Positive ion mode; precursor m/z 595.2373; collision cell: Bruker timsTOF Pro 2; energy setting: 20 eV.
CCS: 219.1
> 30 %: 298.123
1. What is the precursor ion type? [2M+H]+
2. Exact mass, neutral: 297.1147
3. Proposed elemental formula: C13H19N3O3S
